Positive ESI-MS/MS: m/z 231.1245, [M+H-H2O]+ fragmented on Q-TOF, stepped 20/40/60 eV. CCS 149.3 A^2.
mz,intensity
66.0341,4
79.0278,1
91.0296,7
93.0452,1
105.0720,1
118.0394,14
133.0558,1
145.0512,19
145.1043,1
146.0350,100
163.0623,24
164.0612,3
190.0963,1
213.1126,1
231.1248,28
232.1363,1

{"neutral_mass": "248.1273", "formula": "C12H16N4O2", "rdbe": "7", "smiles": "CC(O)C(C)(C)NC(=O)c1cn2cccnc2n1"}
